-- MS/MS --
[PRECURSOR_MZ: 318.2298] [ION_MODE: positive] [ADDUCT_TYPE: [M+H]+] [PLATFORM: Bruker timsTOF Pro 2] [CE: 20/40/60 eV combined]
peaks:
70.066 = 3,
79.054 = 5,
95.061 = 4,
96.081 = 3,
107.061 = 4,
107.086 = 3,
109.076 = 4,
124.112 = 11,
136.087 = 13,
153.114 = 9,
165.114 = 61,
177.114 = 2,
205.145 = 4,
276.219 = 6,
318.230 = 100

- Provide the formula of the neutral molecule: C17H27N5O
- Structural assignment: CC(=O)N1CCCC1C1CCCN1c1nc(C)cc(N(C)C)n1
